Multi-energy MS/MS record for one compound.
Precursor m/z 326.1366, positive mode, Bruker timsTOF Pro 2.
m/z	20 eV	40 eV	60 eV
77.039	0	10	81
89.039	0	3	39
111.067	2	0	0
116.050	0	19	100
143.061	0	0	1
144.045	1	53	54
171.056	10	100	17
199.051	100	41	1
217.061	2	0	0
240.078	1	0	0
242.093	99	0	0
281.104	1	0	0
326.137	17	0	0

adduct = [M+H]+
fragments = 242.093 C13H12N3O2+; 199.051 C11H7N2O2+; 171.056 C10H7N2O+; 77.039 C6H5+
formula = C15H15N7O2
smiles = CC(NC(=O)c1cnc(Oc2ccccc2)cn1)c1nnnn1C
